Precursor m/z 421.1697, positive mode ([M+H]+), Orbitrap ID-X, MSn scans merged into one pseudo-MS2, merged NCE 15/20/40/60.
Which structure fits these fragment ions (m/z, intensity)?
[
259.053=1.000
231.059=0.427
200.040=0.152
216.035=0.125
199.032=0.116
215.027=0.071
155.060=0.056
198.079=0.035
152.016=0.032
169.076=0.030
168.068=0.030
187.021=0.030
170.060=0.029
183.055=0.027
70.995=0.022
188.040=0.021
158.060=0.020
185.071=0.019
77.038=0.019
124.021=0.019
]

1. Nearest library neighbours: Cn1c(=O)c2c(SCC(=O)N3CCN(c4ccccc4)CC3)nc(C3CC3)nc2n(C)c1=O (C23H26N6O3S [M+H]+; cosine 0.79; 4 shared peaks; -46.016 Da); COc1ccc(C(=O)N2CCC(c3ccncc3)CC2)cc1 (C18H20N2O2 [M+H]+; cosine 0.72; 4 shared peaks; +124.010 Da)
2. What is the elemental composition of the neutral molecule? C23H24N4O2S
3. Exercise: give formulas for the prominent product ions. 259.053 C13H11N2O2S+; 231.059 C12H11N2OS+; 200.040 C11H8N2S+
4. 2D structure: COc1ccccc1-c1ccc(SCC(=O)N2CCN(c3ccccc3)CC2)nn1
